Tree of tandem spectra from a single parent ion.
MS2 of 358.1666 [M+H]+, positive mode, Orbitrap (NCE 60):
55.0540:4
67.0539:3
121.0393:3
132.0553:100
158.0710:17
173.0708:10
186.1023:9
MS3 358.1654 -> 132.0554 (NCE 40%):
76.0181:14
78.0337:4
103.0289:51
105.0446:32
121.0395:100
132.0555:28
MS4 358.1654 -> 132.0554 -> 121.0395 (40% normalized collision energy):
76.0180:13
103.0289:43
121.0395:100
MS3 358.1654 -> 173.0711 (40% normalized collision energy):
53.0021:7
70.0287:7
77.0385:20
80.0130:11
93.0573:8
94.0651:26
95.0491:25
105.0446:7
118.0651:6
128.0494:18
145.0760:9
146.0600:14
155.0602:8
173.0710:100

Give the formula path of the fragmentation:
C21H20N5O+ -(C14H14N2O)-> C7H6N3+
C21H20N5O+ -(C11H11N3)-> C10H9N2O+
{"formula": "C21H19N5O", "smiles": "C1CC(n2nc(-c3ccccc3)ccc2=O)CCN1c1cc(C#N)ccn1"}
